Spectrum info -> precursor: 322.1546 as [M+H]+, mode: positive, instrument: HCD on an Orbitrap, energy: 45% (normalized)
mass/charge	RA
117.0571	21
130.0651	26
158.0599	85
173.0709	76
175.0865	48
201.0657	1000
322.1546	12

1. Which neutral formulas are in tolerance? C11H20F5N3O2 (-0.8 ppm), C19H19N3O2 (-1.3 ppm), C14H20ClN7 (+1.4 ppm), C14H19F4N3O (+2.8 ppm), C13H25Cl2N5 (-4.3 ppm); 17 CHNOPSFCl formulas within 5 ppm
2. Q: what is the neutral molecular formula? C19H19N3O2
3. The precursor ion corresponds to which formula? C19H20N3O2+
4. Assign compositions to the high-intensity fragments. 201.0657 C11H9N2O2+, 175.0865 C10H11N2O+, 173.0709 C10H9N2O+, 158.0599 C10H8NO+
5. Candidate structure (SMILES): c1(CNC(=O)NCCc2ccccc2)ccc(-c2ccco2)nc1
